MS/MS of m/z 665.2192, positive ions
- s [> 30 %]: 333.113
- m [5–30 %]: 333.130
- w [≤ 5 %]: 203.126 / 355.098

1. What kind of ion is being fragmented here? [2M+H]+
2. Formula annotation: C14H16N6O2S
3. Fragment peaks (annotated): 333.113 C14H17N6O2S+
4. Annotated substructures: sulfonamide, pyridine, piperidine, imidazole
5. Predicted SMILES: O=S(=O)(c1c[nH]cn1)N1CCCC(c2nnc3ccccn23)C1
6. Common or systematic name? 1-(1H-imidazole-4-sulfonyl)-3-{[1,2,4]triazolo[4,3-a]pyridin-3-yl}piperidine
7. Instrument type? Bruker timsTOF Pro 2
8. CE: 40 eV
